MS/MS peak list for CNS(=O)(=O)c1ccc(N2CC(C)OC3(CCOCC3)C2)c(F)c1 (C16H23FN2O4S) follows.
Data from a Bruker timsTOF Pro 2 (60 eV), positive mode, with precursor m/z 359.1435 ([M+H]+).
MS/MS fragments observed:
less abundant [5 to 30%]: 176.0870 | abundant [over 30%]: 77.0395 / 123.0487 / 136.0560 / 148.0567 / 150.0719 / 151.0798 / 161.0642 / 174.0734 / 175.0796 / 215.0296 / 217.0443
CCS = 186.3
